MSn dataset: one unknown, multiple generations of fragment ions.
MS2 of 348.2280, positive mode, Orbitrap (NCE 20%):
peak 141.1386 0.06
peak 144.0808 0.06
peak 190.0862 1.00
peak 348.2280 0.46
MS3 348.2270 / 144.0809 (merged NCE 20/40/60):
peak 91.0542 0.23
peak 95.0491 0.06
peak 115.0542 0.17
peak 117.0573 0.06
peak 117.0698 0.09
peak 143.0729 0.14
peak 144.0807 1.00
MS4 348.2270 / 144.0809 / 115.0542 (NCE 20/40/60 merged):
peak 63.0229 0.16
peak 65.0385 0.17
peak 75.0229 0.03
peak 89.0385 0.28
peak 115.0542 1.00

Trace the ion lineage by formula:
C19H30N3O3+, minus C9H20N2O3 gives C10H10N+, minus CH3N gives C9H7+
Which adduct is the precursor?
[M+H]+
Which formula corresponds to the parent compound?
C19H29N3O3
Tentative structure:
CC(C)(O)CN1CCN(C(=O)c2ccccc2N2CCOCC2)CC1
